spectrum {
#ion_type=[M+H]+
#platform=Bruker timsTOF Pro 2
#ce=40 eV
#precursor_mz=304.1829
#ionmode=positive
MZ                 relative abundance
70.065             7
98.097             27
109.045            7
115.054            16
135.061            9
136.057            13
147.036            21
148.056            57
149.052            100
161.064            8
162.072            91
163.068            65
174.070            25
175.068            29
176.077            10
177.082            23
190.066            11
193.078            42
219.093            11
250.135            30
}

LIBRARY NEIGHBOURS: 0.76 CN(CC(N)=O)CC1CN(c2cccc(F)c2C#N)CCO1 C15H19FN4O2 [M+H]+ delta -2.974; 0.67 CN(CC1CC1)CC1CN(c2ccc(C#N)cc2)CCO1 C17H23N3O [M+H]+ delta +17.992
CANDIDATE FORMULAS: C19H26ClN (+0.8 ppm), C9H24ClF2N7 (+2.1 ppm), C15H27FNO2P (-2.4 ppm), C17H22FN3O (+3.1 ppm), C10H19F2N9 (+8.2 ppm); 16 CHNOPSFCl formulas within 10 ppm
FORMULA: C17H22FN3O
FRAGMENTS: 193.078 C10H10FN2O+, 163.068 C9H8FN2+, 162.072 C10H9FN+, 149.052 C8H6FN2+, 148.056 C9H7FN+
SMILES: CN(CC1CC1)CC1CN(c2cccc(F)c2C#N)CCO1
NAME: 2-(2-{[(cyclopropylmethyl)(methyl)amino]methyl}morpholin-4-yl)-6-fluorobenzonitrile
